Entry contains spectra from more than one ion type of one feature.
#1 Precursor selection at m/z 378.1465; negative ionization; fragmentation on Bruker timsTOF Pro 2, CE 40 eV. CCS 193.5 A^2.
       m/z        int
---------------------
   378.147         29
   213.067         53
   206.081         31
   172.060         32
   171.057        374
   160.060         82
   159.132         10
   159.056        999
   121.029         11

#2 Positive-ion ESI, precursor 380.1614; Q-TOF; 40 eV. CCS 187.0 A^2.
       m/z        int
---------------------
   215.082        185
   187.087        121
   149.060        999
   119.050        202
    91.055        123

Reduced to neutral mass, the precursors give 379.1538 from 378.1465 as [M-H]-, 379.1541 from 380.1614 as [M+H]+.
Question: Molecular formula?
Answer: C21H21N3O4
Question: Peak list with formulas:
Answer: from the [M+H]+ precursor, 215.082 C12H11N2O2+; 187.087 C11H11N2O+; 149.060 C9H9O2+; 119.050 C8H7O+; 91.055 C7H7+
Question: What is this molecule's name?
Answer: N-[1-(1,3-dioxaindan-5-yl)ethyl]-4-(4-oxo-3,4-dihydroquinazolin-2-yl)butanamide
Question: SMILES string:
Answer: CC(NC(=O)CCCc1nc2ccccc2c(=O)[nH]1)c1ccc2c(c1)OCO2
